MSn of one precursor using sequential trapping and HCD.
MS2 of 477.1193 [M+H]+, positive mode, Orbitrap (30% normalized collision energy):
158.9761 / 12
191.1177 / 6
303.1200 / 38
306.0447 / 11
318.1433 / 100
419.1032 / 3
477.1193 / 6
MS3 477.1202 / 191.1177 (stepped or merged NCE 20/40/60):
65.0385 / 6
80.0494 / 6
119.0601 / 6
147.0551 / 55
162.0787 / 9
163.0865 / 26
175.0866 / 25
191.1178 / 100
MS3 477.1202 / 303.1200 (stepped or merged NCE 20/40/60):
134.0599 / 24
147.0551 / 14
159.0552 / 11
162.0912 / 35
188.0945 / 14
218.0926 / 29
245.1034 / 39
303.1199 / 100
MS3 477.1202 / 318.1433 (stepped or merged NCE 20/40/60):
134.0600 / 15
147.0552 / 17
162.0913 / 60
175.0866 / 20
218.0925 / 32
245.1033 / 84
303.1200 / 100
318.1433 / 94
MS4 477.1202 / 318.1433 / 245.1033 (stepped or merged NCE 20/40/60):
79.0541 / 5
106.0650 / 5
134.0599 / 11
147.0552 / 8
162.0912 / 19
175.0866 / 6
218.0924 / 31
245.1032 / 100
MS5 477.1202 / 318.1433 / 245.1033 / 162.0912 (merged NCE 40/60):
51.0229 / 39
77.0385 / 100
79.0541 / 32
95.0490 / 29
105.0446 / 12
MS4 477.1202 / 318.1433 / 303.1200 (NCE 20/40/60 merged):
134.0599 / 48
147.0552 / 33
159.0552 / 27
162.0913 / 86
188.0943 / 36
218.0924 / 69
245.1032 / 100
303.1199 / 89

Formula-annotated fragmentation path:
C21H23Cl2N6O3+, minus C10H8Cl2N4O2 gives C11H15N2O+
C21H23Cl2N6O3+, minus C8H8Cl2 gives C13H15N6O3+
C21H23Cl2N6O3+, minus C7H5Cl2 gives C14H18N6O3+, minus CH3 gives C13H15N6O3+
FORMULA	C21H22Cl2N6O3
SMILES	CCN(CC)c1ccc(C=NNC(=O)c2nonc2N)c(OCc2ccc(Cl)cc2Cl)c1
